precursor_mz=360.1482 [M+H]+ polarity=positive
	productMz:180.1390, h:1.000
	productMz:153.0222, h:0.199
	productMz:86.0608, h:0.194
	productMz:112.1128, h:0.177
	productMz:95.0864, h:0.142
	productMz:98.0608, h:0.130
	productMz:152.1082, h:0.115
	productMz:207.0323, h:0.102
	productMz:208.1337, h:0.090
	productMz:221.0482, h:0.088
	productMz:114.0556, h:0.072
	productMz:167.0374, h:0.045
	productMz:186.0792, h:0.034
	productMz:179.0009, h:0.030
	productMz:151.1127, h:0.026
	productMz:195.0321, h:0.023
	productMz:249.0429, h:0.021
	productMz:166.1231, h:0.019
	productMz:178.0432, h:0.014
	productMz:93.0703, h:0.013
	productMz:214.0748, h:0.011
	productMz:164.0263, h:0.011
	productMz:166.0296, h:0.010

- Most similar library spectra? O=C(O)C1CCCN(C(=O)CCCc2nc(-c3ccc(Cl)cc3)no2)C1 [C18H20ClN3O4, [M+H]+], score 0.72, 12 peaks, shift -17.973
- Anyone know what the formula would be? C19H22ClN3O2
- Fragment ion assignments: 180.1390 C11H18NO+; 153.0222 C7H6ClN2+; 112.1128 C7H14N+; 95.0864 C7H11+; 86.0608 C4H8NO+
- What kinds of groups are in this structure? amide, benzene ring, pyrrolidine, aryl chloride
- 2D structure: O=C(CCCc1nc(-c2ccc(Cl)cc2)no1)N1CCC2(CCC2)C1
- MS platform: Bruker timsTOF Pro 2
- CE: 40 eV
- CCS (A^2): 191.0
